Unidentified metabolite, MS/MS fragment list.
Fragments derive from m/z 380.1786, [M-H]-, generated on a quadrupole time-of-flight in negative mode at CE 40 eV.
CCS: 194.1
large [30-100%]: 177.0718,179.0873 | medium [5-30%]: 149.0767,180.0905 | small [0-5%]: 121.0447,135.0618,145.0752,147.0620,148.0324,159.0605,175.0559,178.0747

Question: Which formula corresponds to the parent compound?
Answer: C22H24FN3O2
Question: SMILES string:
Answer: Cc1ccc2c(c1)nc(CNC(=O)C1(c3cccc(F)c3)CCOCC1)n2C
